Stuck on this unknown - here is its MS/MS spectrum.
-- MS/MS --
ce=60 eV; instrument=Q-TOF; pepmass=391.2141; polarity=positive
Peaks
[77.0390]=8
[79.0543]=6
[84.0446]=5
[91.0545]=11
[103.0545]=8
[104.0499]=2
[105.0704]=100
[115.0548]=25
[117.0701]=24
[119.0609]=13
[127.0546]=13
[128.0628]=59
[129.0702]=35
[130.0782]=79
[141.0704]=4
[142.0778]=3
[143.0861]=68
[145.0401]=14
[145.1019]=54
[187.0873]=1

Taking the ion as [M+H]+, the neutral mass is 391.2141 - 1.0073 = 390.2068 Da.
Accurate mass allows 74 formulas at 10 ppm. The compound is C23H26N4O2 (+3.2 ppm, 13 rings plus double bonds).
Proposed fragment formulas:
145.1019 C11H13+, loss of C12H14N4O2
143.0861 C11H11+, loss of C12H16N4O2
130.0782 C10H10+, loss of C13H17N4O2
128.0628 C10H8+, loss of C13H19N4O2
105.0704 C8H9+, loss of C15H18N4O2
Portions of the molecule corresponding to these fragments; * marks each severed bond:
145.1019 *CC(C*)Cc1ccc(C)cc1
143.0861 *CC(C*)Cc1ccc(C)cc1
105.0704 *Cc1ccc(C)cc1
Assigned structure Cc1ccc(CC2CN(C(=O)NCC(C)c3nc(-c4ccccc4)no3)C2)cc1; molecular formula C23H26N4O2.
